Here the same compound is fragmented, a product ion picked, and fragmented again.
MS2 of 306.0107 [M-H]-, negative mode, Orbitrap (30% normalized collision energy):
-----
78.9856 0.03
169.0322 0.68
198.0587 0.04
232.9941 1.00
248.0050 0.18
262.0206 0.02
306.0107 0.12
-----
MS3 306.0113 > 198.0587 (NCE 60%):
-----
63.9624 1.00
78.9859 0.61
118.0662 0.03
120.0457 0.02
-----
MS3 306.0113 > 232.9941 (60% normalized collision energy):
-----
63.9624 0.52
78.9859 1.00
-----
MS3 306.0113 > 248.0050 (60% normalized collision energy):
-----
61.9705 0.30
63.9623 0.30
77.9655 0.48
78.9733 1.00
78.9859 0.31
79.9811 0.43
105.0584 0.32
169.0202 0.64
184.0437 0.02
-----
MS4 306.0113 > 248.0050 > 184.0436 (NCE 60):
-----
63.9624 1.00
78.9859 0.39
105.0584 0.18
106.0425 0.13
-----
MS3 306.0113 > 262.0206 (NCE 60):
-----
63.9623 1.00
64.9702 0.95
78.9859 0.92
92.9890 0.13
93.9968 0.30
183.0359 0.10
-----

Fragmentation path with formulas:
C10H12NO6S2- -(C2H3NO2)-> C8H9O4S2-
C10H12NO6S2- -(C2H2O2)-> C8H10NO4S2- -(O2S)-> C8H10NO2S-
C10H12NO6S2- -(CO2)-> C9H12NO4S2-
Q: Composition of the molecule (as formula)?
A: C10H13NO6S2
Q: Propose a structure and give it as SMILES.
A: Cc1ccc(S(C)(=O)=O)cc1S(=O)(=O)NCC(=O)O
